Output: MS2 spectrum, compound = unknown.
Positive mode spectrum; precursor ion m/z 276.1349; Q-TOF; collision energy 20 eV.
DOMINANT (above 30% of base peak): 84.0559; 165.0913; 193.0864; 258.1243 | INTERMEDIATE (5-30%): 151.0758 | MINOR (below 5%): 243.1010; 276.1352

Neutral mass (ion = [M+H]+): 276.1349 - 1.0073 = 275.1276 Da.
At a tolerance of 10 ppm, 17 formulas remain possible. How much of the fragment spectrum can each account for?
C9H20F3N3OS -1.1 ppm, 70%
C14H17N3O3 +2.3 ppm, 100%
C9H18ClN7O +5.4 ppm, 100%
C8H18N7O2P +6.0 ppm, 100%
C12H14FN7 -6.7 ppm, 59%
Tied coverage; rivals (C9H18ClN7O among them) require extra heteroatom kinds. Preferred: C14H17N3O3, +2.3 ppm, RDBE 8.
Assign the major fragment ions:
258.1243 C14H16N3O2+, loss of water (H2O)
193.0864 C11H13O3+, loss of C3H5N3
165.0913 C10H13O2+, loss of C4H5N3O
151.0758 C9H11O2+, loss of C5H7N3O
84.0559 C3H6N3+, loss of C11H12O3
Identity: 3-(3,5-dimethoxyphenyl)-N-(1H-pyrazol-3-yl)propanamide, C14H17N3O3, structure COc1cc(CCC(=O)Nc2cc[nH]n2)cc(OC)c1.
